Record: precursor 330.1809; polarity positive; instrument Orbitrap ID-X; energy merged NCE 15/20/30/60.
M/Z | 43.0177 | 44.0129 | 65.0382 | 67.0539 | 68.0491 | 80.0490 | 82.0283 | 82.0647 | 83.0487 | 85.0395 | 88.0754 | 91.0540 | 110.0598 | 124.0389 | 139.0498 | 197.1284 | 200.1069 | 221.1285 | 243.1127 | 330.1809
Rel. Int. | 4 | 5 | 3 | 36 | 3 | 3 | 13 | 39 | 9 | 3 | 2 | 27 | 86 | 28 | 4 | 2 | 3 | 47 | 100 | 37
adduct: [M+H]+
formula: C18H23N3O3
smiles: O=C(NCc1ccccc1)NCC(c1ccco1)N1CCOCC1
